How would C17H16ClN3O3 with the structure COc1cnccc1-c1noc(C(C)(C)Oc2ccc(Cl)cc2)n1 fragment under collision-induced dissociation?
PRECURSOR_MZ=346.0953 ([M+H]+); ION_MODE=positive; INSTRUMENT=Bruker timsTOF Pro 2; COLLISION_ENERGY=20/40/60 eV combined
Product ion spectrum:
80.0502 4 C5H6N+
107.0610 4
108.0450 4 C6H6NO+
120.0323 3
121.0403 8
135.0555 82
150.0667 4 C7H8N3O+
151.0510 7
204.0774 7 C10H10N3O2+
218.0929 15 C11H12N3O2+
219.1015 100
346.0963 8 C17H17ClN3O3+
Ion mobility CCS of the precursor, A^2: 186.1
